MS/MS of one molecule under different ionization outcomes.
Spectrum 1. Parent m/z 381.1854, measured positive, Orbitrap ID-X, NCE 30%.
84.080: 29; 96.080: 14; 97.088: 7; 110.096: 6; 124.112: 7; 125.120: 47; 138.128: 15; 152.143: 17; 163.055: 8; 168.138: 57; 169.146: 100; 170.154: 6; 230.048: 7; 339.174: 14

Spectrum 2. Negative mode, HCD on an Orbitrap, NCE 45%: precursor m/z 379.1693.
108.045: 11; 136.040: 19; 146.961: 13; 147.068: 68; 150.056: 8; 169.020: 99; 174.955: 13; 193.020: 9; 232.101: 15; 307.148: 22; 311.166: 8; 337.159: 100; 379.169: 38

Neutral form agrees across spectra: 380.1781 from 381.1854 as [M+H]+; 380.1766 from 379.1693 as [M-H]-.
{"formula": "C19H28N2O4S", "fragments": "from the [M-H]- precursor, 337.159 C17H25N2O3S-, 307.148 C16H23N2O2S-, 232.101 C10H18NO3S-, 169.020 C7H7NO2S-, 147.068 C9H9NO-", "smiles": "CC(=O)Nc1cc(S(=O)(=O)N2CCCC(CC3CCOC3)C2)ccc1C"}
